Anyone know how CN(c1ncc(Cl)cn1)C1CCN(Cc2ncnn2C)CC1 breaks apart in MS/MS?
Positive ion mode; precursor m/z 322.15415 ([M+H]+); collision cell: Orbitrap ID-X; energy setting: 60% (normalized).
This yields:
M/Z: 196.06356 181.04006 159.09148 156.03214 144.03206 142.01641 137.07069 114.06585 98.09605 96.08039 96.05526 70.06474 68.04909 55.05396 44.04927 42.03366
rel_int: 87 7 2 2 3 7 2 3 9 100 17 9 8 4 19 4
